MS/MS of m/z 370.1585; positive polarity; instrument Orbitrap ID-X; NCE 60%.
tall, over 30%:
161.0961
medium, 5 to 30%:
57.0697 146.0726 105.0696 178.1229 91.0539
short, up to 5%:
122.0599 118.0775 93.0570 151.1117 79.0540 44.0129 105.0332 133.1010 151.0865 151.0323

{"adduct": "[M+H]+", "formula": "C20H23N3O2S", "groups": "amide, aniline nitrogen, benzene ring", "smiles": "CC(=O)Nc1ccc(NC(=S)NC(=O)c2ccc(C(C)(C)C)cc2)cc1", "name": "Tenovin-1"}
